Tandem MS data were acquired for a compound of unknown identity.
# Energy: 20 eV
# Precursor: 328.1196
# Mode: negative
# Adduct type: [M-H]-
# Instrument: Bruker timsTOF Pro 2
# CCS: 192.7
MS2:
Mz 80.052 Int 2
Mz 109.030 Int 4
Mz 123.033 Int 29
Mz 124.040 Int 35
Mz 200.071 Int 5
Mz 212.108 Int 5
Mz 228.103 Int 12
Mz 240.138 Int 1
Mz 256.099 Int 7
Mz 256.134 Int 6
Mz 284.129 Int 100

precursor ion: C18H18NO5-
fragments: 284.129 C17H18NO3-; 124.040 C6H6NO2-; 123.033 C6H5NO2-
formula: C18H19NO5
smiles: Cc1cc(C(=O)NC2CCOc3c2ccc(C)c3C)oc1C(=O)O
